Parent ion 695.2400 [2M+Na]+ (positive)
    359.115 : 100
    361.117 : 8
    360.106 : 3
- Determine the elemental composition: C15H20N4O3S
- MS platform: Bruker timsTOF Pro 2
- Energy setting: 20 eV
- Collision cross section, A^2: 260.1
